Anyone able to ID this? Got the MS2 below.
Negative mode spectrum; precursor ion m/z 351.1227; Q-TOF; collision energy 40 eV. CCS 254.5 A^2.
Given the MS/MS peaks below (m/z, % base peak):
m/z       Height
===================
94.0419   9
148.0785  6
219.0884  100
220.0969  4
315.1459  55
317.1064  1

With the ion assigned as [M+Cl]-, the free molecule has mass 351.1227 - 34.9694 = 316.1533.
Taking C16H20N4O3 from the 36 candidates at 10 ppm (-0.8 ppm error, RDBE 9).
Explaining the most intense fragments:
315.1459 C16H19N4O3-, loss of hydrogen chloride (ClH)
220.0969 C12H14NO3-, loss of C4H6ClN3
219.0884 C10H11N4O2-, loss of C6H9ClO
148.0785 C9H10NO-, loss of C7H10ClN3O2
94.0419 C4H4N3-, loss of C12H16ClNO3
We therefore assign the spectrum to Cc1cc(C(=O)NC2CCOCC2Nc2ccncn2)c(C)o1, a compound of formula C16H20N4O3.
Heads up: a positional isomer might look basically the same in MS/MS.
